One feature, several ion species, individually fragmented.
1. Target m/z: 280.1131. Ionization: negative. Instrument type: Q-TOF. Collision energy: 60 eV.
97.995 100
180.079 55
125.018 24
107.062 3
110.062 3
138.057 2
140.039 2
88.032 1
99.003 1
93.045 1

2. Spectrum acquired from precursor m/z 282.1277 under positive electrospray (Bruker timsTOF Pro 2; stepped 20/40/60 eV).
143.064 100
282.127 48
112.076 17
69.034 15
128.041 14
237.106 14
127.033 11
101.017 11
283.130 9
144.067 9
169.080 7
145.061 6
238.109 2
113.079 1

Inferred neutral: 281.1204 from 280.1131 as [M-H]-; 281.1204 from 282.1277 as [M+H]+
1. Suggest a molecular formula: C13H19N3O2S
2. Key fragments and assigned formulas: from the [M+H]+ precursor, 237.106 C12H17N2OS+, 143.064 C6H11N2S+, 128.041 C5H8N2S+, 112.076 C6H10NO+, 69.034 C4H5O+
3. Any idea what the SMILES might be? CC1CC(=O)NC(C(=O)Nc2ncc(C(C)C)s2)C1
